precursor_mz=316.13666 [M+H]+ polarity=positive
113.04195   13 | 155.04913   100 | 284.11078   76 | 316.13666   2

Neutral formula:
C18H21NO2S
Precursor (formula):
C18H22NO2S+
Note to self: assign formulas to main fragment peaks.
284.11078 C17H18NOS+, 155.04913 C11H7O+, 113.04195 C6H9S+
Canonical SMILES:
COC1(CNC(=O)c2cccc3ccccc23)CCSCC1
What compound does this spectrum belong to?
N-((4-methoxytetrahydro-2H-thiopyran-4-yl)methyl)-1-naphthamide
MS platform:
Orbitrap ID-X
Energy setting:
20% (normalized)
